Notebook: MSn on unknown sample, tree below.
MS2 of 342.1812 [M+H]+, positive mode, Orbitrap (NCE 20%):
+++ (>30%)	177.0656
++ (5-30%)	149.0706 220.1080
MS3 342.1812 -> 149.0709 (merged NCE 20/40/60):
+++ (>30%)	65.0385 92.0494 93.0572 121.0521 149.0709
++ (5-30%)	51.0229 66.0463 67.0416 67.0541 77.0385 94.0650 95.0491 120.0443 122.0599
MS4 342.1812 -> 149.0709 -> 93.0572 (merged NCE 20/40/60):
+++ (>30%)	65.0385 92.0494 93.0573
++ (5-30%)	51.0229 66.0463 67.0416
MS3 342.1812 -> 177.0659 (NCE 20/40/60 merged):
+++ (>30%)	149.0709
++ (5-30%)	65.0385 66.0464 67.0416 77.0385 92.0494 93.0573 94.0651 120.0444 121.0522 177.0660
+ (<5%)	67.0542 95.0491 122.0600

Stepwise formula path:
C19H24N3O3+ -(C11H15NO2)-> C8H9N2O+
C19H24N3O3+ -(C10H15NO)-> C9H9N2O2+
Formula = C19H23N3O3
Smiles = Cc1cc(C)cc(OCCNC(=O)Cn2nc(C3CC3)ccc2=O)c1
